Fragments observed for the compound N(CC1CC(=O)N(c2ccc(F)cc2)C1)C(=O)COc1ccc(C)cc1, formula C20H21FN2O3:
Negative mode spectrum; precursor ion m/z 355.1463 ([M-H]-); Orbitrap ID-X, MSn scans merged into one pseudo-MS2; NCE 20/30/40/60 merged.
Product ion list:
{41.998, 15} = CNO-
{106.066, 53} = C7H8N-
{107.050, 81} = C7H7O-
{110.041, 71} = C6H5FN-
{150.072, 15} = C9H9FN-
{164.071, 12} = C9H10NO2-
{174.092, 16} = C11H12NO-
{178.067, 26} = C10H9FNO-
{188.083, 41}
{297.141, 100} = C18H18FN2O-
{355.146, 91} = C20H20FN2O3-
